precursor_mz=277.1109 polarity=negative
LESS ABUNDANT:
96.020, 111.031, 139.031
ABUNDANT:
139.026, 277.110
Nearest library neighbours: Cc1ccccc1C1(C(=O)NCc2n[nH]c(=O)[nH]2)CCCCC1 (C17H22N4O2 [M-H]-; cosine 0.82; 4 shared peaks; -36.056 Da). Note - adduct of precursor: [M-H]-. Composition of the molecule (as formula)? C13H15FN4O2. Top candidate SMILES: CC(C)(C(=O)NCc1n[nH]c(=O)[nH]1)c1ccc(F)cc1. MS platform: Bruker timsTOF Pro 2. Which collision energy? 40 eV. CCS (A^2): 169.3.
